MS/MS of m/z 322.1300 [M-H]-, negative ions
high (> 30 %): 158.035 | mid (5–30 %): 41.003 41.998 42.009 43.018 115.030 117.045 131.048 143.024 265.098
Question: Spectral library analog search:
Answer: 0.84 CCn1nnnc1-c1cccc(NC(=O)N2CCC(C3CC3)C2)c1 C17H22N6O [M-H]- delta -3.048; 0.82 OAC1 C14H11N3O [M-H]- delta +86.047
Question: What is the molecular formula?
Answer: C17H17N5O2
Question: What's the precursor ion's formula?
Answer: C17H16N5O2-
Question: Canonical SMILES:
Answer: COC(C(=O)Nc1cccc(-c2nnnn2C)c1)c1ccccc1
Question: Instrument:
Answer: Orbitrap ID-X
Question: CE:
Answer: NCE 60%
